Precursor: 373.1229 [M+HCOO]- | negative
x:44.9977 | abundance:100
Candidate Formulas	C9H22FN6O2PS (+0.1 ppm), C18H20N2O2S (+0.5 ppm), C13H23F2O5P (-1.3 ppm); 28 CHNOPSFCl formulas within 5 ppm
Formula	C18H20N2O2S
Groups	amide; benzene ring; pyrrolidine; thiophene
Smiles	N1(C(=O)c2cc(C(N)=O)cs2)CCCC1CCc1ccccc1
Instrument	Orbitrap ID-X
Collision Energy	NCE 60
